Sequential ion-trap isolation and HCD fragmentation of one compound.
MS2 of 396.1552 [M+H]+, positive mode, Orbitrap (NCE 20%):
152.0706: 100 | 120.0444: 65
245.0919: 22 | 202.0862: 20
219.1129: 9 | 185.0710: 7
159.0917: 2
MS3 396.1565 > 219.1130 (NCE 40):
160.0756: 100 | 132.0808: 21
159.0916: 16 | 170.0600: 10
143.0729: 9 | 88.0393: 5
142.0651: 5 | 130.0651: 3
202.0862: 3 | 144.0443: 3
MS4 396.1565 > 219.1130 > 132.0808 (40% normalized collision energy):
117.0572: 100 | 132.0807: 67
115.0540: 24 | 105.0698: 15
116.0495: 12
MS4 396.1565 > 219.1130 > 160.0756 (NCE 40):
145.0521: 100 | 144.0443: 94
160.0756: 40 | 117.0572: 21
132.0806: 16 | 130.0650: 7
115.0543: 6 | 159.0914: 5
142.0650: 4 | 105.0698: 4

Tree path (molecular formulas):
C21H22N3O5+ -(C9H7NO3)-> C12H15N2O2+ -(C3H5NO2)-> C9H10N+
C21H22N3O5+ -(C9H7NO3)-> C12H15N2O2+ -(C2H5NO)-> C10H10NO+
Give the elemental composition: C21H21N3O5
Classification: Carboxylic acids and derivatives
2D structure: COC(=O)c1ccccc1NC(=O)NC(Cc1c[nH]c2ccccc12)C(=O)OC
